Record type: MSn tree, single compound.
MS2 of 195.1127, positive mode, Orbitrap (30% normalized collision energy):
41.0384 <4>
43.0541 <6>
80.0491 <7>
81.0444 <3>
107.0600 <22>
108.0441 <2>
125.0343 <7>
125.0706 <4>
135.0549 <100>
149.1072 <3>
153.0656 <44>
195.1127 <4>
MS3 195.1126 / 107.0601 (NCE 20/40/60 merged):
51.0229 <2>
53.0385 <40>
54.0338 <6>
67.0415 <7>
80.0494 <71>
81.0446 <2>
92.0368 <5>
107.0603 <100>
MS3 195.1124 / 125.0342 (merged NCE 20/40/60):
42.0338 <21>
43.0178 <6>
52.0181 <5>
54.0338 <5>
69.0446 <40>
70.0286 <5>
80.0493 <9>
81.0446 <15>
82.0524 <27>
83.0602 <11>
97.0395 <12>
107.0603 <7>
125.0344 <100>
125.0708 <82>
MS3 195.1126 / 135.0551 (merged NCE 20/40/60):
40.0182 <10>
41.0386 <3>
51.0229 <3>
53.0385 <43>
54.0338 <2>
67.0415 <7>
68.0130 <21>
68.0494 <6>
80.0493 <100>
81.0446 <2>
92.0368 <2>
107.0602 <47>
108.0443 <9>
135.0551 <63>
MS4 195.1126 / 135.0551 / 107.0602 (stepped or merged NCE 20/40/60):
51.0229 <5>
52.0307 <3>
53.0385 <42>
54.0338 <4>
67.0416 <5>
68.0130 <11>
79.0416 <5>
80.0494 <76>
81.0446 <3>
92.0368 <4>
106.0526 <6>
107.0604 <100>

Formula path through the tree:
C10H15N2O2+, minus C4H8O2 gives C6H7N2+
C10H15N2O2+, minus C5H10 gives C5H5N2O2+
C10H15N2O2+, minus C3H8O gives C7H7N2O+, minus CO gives C6H7N2+
What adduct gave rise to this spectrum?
[M+H]+
Top-ranked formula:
C10H14N2O2
What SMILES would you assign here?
CC(C)n1ncc(C(=O)O)c1C1CC1
